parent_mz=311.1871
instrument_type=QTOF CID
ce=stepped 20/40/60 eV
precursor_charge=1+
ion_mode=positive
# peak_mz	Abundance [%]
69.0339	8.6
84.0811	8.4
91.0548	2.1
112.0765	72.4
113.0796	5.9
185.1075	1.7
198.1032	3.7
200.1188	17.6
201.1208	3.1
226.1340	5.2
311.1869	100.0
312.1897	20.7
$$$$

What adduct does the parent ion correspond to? [M+H]+. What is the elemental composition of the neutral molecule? C18H22N4O. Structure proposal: C(CN(C)c1ccnc(Cc2ccccc2)n1)N1CCCC1=O.
